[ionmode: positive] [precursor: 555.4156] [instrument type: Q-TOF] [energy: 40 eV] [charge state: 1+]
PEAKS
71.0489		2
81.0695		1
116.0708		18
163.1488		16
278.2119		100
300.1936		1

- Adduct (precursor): [2M+H]+
- MONOISOTOPIC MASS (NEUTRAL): 277.2042
- Formula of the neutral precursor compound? C17H27NO2
- Report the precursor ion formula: C34H55N2O4+
- Top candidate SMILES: CC(NC(=O)C1CCCO1)C12CC3CC(CC(C3)C1)C2
- What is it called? N-[1-(adamantan-1-yl)ethyl]oxolane-2-carboxamide
